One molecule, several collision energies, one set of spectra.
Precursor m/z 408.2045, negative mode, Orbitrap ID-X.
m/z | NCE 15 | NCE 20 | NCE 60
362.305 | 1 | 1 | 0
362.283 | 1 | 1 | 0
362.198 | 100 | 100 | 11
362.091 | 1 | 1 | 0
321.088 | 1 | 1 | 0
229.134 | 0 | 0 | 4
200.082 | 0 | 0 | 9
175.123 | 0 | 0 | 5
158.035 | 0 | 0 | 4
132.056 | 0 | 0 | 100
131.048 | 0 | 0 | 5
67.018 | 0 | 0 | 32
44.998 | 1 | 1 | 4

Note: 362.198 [C21H24N5O-] is the top peak at low CE, replaced by 132.056 [C7H6N3-] once the energy is high.
1. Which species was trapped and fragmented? [M+HCOO]-
2. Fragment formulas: 362.198 C21H24N5O-; 132.056 C7H6N3-; 67.018 C4H3O-
3. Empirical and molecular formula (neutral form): C21H25N5O
4. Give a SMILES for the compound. O=C(Nc1ccc2[nH]ncc2c1)C1CCn2c(cnc2C2CCCCC2)C1
